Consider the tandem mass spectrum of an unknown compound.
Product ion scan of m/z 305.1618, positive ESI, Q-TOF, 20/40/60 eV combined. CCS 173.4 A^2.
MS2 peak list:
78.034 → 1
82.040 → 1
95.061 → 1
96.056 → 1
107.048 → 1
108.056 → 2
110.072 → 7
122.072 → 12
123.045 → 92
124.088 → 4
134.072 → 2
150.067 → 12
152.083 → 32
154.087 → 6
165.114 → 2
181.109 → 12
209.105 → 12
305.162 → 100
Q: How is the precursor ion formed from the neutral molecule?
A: [M+H]+
Q: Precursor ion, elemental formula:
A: C15H21N4O3+
Q: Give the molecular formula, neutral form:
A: C15H20N4O3
Q: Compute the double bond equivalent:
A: 8
Q: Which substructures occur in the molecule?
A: amide; furan
Q: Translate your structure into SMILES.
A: c1n[nH]c(C2CCOC2CN(C)C(=O)c2cc(C)c(C)o2)n1
